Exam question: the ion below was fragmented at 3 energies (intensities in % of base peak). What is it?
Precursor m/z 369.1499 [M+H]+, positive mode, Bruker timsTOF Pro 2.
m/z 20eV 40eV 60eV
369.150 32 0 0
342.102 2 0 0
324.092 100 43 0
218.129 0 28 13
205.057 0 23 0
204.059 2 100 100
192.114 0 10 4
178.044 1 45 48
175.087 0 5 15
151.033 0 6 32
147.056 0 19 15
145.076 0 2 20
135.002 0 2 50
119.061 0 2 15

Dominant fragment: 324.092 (C16H14N5OS+) at low energy, 204.059 (C10H10N3S+) at high energy.
{"fragments": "324.092 C16H14N5OS+; 218.129 C12H16N3O+; 204.059 C10H10N3S+; 178.044 C8H8N3S+; 175.087 C10H11N2O+; 147.056 C8H7N2O+; 145.076 C9H9N2+; 135.002 C6H3N2S+", "formula": "C18H20N6OS", "smiles": "n1cc(C(=O)NCC)ccc1N1CCN(c2ncnc3sccc23)CC1"}
